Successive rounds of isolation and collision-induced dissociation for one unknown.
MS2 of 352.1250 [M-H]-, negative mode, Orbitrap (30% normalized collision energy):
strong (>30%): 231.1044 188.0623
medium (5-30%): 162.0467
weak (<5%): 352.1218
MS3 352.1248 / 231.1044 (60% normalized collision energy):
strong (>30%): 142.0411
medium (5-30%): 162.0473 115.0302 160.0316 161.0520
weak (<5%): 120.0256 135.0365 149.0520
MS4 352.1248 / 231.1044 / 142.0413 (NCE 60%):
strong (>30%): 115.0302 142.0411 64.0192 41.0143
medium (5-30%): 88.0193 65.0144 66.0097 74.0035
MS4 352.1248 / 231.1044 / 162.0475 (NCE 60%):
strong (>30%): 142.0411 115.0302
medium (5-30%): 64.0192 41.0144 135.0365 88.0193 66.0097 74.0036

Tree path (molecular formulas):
C15H19FN5O2S-, minus C3H7NO2S gives C12H12FN4-, minus C4H8FN gives C8H4N3-
C15H19FN5O2S-, minus C3H7NO2S gives C12H12FN4-, minus C4H7N gives C8H5FN3-
1. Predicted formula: C15H20FN5O2S
2. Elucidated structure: CC(C)NS(=O)(=O)N1CCN(c2ncnc3c(F)cccc23)CC1
